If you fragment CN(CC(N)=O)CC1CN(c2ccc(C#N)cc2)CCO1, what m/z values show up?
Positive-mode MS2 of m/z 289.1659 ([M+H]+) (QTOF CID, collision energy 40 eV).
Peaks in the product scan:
101.0718 3 C4H9N2O+
102.0347 6 C7H4N+
104.0495 4 C7H6N+
129.0456 32 C8H5N2+
130.0657 3 C9H8N+
131.0617 100 C8H7N2+
142.0537 11 C9H6N2+
143.0603 8 C9H7N2+
144.0690 3 C9H8N2+
145.0774 43 C9H9N2+
155.0614 4 C10H7N2+
156.0690 3 C10H8N2+
157.0769 26 C10H9N2+
159.0928 49 C10H11N2+
171.0930 15 C11H11N2+
173.0724 3 C10H9N2O+
175.0880 15 C10H11N2O+
183.0924 7 C12H11N2+
199.0875 7 C12H11N2O+
201.1033 5 C12H13N2O+
